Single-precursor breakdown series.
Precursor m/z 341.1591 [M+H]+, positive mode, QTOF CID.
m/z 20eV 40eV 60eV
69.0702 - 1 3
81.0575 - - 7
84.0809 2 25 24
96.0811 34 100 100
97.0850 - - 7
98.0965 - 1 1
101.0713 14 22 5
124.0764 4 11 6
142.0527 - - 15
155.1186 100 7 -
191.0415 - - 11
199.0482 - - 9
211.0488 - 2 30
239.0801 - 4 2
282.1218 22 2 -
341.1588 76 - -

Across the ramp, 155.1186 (C8H15N2O+) is the base peak at the low end and 96.0811 (C6H10N+) at the high end.
List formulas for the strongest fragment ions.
282.1218 C14H15F3N3+; 211.0488 C10H6F3N2+; 191.0415 C10H5F2N2+; 155.1186 C8H15N2O+; 142.0527 C9H6N2+; 124.0764 C7H10NO+; 101.0713 C4H9N2O+; 96.0811 C6H10N+
Anyone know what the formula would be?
C16H19F3N4O
Putative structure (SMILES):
N(C)C(=O)CN1CCC(Nc2ccc(C#N)c(C(F)(F)F)c2)CC1
What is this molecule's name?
2-(4-{[4-cyano-3-(trifluoromethyl)phenyl]amino}piperidin-1-yl)-N-methylacetamide
